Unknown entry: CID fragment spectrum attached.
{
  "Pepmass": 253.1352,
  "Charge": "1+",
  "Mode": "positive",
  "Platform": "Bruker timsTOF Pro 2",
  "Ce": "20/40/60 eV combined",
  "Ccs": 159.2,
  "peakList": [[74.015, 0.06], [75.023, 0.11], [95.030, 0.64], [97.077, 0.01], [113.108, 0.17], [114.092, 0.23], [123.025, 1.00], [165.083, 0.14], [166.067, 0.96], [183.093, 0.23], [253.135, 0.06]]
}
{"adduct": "[M+H]+", "neutral_mass": "252.1274", "precursor_ion": "C13H18FN2O2+", "fragments": "183.093 C9H12FN2O+, 166.067 C9H9FNO+, 123.025 C7H4FO+, 114.092 C6H12NO+, 95.030 C6H4F+", "formula": "C13H17FN2O2", "rdbe": "6", "groups": "amide; benzene ring; aryl fluoride", "smiles": "CC(C)C(=O)NCCNC(=O)c1ccc(F)cc1", "name": "N-{2-[(4-fluorophenyl)formamido]ethyl}-2-methylpropanamide"}
